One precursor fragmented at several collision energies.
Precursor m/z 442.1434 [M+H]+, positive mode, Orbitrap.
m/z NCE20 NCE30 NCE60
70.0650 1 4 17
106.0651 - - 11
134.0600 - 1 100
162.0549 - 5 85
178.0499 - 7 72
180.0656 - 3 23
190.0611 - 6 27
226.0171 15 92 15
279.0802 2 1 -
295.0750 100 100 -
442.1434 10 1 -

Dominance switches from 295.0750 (C13H15N2O4S+) to 134.0600 (C8H8NO+) across the collision energy range.
Fragments: 295.0750 C13H15N2O4S+; 226.0171 C9H8NO4S+; 162.0549 C9H8NO2+; 134.0600 C8H8NO+; 106.0651 C7H8N+; 70.0650 C4H8N+
Formula: C22H23N3O5S
Smiles: c1(S(=O)(=O)N2CCCC2C(=O)N2CCc3ccccc32)cc2c(cc1C)NC(=O)CO2
Name: 7-{[2-(2,3-DIHYDRO-1H-INDOLE-1-CARBONYL)PYRROLIDIN-1-YL]SULFONYL}-6-METHYL-3,4-DIHYDRO-2H-1,4-BENZOXAZIN-3-ONE
